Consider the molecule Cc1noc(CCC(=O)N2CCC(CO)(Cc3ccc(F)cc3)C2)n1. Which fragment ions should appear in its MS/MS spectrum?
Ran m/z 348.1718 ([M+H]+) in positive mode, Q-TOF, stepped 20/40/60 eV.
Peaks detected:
348.173:100 109.045:33 139.051:33 210.129:31 192.118:12 147.061:5 82.065:4 292.135:3 123.061:3 68.050:3 175.092:2 83.027:2
CCS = 179.6
